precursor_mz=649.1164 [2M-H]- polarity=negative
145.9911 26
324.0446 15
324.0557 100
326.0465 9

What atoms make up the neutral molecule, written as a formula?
C14H15NO6S
Product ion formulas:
324.0557 C14H14NO6S-, 145.9911 C4H4NO3S-
Can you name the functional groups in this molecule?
carboxylic acid; methoxy; sulfonamide; benzene ring; furan
Structure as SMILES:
COc1ccc(C(CC(=O)O)NS(=O)(=O)c2ccoc2)cc1
MS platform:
Bruker timsTOF Pro 2
Which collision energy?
40 eV
CCS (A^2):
242.3
